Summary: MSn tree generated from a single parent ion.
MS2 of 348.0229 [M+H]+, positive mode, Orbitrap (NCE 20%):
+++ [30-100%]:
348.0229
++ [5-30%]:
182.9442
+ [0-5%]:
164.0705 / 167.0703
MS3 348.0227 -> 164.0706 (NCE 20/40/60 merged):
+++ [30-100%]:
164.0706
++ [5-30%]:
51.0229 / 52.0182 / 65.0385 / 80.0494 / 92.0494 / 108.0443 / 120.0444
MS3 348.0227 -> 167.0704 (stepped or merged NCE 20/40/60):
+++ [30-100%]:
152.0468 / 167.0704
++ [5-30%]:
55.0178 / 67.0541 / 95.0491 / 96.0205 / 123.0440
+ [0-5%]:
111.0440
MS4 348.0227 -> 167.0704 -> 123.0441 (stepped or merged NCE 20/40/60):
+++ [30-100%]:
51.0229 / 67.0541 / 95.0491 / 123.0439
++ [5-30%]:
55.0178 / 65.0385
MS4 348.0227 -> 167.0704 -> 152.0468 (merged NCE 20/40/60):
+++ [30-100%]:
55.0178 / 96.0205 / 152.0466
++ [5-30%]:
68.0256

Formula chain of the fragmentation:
C16H15BrNO3+ -(C7H5BrO)-> C9H10NO2+
1. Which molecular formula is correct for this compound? C16H14BrNO3
2. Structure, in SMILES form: O=C(Nc1cc(C)c2c(c1)OCCO2)c1ccc(Br)cc1
